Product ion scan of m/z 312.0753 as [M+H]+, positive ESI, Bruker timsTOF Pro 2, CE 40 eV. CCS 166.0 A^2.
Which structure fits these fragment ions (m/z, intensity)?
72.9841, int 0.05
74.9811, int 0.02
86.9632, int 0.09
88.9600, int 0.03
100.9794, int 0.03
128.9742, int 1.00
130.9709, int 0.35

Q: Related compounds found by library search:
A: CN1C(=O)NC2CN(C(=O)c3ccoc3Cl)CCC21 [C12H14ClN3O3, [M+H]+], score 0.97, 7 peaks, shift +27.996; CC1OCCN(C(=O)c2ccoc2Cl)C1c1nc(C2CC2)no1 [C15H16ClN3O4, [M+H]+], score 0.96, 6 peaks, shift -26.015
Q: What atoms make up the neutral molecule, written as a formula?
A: C13H14ClN3O4
Q: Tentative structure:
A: CCN1C(=O)C2CN(C(=O)c3ccoc3Cl)CCN2C1=O
